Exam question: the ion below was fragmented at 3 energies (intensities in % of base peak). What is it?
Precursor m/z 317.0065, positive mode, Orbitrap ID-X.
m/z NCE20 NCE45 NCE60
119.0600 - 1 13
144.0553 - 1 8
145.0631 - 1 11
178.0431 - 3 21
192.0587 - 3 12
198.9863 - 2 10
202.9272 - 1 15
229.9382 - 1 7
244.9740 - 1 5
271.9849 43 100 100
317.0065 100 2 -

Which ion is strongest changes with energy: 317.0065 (C10H14BrN4OS+) at the low end, 271.9849 (C9H11BrN3S+) at the high end.
adduct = [M+H]+
formula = C10H13BrN4OS
smiles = CSc1ncc(Br)c(N2CCCC2C(N)=O)n1
